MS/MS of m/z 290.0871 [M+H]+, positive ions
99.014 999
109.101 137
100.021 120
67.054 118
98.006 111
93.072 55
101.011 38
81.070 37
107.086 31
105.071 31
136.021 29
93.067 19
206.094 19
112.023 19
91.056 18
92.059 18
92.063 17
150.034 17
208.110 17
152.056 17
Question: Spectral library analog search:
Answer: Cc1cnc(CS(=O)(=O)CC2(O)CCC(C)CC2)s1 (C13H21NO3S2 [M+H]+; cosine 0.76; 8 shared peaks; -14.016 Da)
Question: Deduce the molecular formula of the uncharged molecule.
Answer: C12H19NO3S2
Question: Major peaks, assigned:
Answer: 109.101 C8H13+; 100.021 C4H6NS+; 99.014 C4H5NS+
Question: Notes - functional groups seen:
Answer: sulfone; alcohol; thiazole
Question: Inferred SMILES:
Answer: CC1CCC(O)(CS(=O)(=O)Cc2nccs2)CC1
Question: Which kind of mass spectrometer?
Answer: Bruker timsTOF Pro 2
Question: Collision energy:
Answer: 40 eV
Question: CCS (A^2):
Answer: 163.7
